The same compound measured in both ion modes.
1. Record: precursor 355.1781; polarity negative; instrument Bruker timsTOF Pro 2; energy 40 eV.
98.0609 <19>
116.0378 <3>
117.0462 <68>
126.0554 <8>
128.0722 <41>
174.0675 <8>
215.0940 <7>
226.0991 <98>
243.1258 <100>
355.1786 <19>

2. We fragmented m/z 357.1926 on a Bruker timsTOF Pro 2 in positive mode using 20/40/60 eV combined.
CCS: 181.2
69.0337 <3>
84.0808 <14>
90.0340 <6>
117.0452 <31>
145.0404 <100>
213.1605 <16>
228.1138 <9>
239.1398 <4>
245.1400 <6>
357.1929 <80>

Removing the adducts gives 356.1854 from 355.1781 as [M-H]-, 356.1853 from 357.1926 as [M+H]+.
Question: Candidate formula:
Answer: C19H24N4O3
Question: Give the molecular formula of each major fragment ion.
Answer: from the [M-H]- precursor, 243.1258 C13H15N4O-, 226.0991 C13H12N3O-, 128.0722 C6H10NO2-, 117.0462 C7H5N2-, 98.0609 C5H8NO-
Question: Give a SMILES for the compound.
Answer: CC1(NC(=O)CC2CCOC2)CCN(C(=O)c2cc3cccnc3[nH]2)C1
